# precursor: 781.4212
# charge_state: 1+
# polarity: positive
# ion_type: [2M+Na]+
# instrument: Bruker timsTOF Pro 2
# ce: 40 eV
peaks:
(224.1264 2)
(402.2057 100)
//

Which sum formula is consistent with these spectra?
C24H29NO3
Write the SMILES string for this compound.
CCOC(CC(=O)NCC1CC2c3ccccc3C1c1ccccc12)OCC
